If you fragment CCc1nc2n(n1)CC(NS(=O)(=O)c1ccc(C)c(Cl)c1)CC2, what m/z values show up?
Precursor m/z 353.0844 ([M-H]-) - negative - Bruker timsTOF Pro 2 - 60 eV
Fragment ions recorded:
95.049 17
104.050 12
109.065 13
110.072 36 C5H8N3-
125.016 21 C7H6Cl-
140.026 17
188.978 17 C7H6ClO2S-
203.989 100 C7H7ClNO2S-
Ion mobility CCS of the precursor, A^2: 185.7
